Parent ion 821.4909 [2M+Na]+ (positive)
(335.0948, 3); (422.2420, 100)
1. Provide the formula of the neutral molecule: C23H33N3O3
2. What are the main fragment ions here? 422.2420 C23H33N3NaO3+
3. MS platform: Bruker timsTOF Pro 2
4. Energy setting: 60 eV
5. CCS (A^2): 290.6
